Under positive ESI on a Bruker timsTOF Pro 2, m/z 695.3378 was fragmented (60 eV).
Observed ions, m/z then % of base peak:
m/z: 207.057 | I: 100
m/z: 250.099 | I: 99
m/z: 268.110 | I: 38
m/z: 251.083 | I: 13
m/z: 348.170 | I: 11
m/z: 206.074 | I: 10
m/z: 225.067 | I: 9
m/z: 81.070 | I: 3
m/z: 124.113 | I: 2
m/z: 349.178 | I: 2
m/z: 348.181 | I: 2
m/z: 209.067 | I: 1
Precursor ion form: [2M+H]+
What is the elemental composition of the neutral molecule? C18H22FN3O3
Note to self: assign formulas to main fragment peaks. 268.110 C12H15FN3O3+; 251.083 C12H12FN2O3+; 225.067 C10H10FN2O3+; 207.057 C10H8FN2O2+; 81.070 C6H9+
Write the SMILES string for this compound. O=C1NCCN1c1ccc(F)c(C(=O)N2CCOCC23CCCC3)c1
State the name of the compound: 1-(4-fluoro-3-{9-oxa-6-azaspiro[4.5]decane-6-carbonyl}phenyl)imidazolidin-2-one
